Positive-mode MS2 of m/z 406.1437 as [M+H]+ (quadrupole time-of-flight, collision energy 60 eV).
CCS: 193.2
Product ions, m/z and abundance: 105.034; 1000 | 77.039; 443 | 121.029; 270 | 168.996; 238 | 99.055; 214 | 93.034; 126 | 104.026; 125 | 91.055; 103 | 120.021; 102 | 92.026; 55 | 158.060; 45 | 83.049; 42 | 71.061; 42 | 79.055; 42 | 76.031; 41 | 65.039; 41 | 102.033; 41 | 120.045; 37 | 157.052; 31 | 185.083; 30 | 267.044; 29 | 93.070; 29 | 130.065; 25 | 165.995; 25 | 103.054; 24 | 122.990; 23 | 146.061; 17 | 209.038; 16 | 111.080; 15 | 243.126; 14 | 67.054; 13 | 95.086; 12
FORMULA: C19H23N3O5S
SMILES: C#CC(NC(=O)c1cccc(S(=O)(=O)N2CCNC(=O)C2)c1)C1CCOCC1
